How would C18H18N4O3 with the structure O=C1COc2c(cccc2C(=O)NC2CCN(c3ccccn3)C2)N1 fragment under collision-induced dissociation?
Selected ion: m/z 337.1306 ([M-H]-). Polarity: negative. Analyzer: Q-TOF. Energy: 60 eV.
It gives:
90.035 (15, C6H4N-), 93.036 (23, C6H5O-), 118.030 (100, C7H4NO-), 120.046 (18, C7H6NO-), 143.025 (3, C8H3N2O-), 145.040 (10, C8H5N2O-)
CCS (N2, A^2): 188.7
